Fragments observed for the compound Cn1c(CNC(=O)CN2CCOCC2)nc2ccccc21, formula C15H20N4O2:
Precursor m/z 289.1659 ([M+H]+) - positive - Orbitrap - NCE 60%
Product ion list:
ProductMz: 56.049 70.065 72.080 100.075 105.033 133.076 145.076 160.087
int: 11 14 6 100 2 8 17 21
